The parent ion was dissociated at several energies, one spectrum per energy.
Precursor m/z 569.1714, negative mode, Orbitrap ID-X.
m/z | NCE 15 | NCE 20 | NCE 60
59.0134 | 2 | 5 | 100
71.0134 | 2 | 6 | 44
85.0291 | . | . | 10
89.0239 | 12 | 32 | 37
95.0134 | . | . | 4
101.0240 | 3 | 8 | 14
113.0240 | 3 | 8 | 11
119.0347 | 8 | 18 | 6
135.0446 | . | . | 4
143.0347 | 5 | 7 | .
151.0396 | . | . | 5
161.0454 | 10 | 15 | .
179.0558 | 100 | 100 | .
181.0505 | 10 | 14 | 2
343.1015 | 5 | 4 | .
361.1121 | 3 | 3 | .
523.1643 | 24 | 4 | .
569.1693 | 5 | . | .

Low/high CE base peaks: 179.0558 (C6H11O6-) / 59.0134 (C2H3O2-).
{"adduct": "[M+HCOO]-", "fragments": "523.1643 C21H31O15-; 181.0505 C9H9O4-; 179.0558 C6H11O6-; 161.0454 C6H9O5-; 119.0347 C4H7O4-; 113.0240 C5H5O3-; 101.0240 C4H5O3-; 89.0239 C3H5O3-", "formula": "C21H32O15", "class": "Prenol lipids / Terpene glycosides", "np_class": "Terpenoids; Monoterpenoids; Iridoids monoterpenoids", "name": "Melittoside", "smiles": "OCC1=CC(O)C2(OC3OC(CO)C(O)C(O)C3O)C=COC(OC3OC(CO)C(O)C(O)C3O)C12"}
